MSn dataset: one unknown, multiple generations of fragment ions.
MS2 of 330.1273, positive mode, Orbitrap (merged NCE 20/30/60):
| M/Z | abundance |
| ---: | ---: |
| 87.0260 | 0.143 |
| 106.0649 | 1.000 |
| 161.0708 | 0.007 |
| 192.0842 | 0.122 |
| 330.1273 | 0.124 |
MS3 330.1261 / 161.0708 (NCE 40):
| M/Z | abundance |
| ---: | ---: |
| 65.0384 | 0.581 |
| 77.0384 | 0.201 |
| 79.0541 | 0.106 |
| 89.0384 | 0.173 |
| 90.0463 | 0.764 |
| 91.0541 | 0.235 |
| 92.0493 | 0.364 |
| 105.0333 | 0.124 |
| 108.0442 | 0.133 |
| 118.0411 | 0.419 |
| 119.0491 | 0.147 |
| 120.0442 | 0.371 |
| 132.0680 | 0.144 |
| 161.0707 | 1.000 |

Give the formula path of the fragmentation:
C17H20N3O2S+, minus C8H11NOS gives C9H9N2O+
- Adduct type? [M+H]+
- What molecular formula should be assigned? C17H19N3O2S
- What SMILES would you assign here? O=C(NCCc1ccncc1)c1ccc(OC2CCSC2)nc1
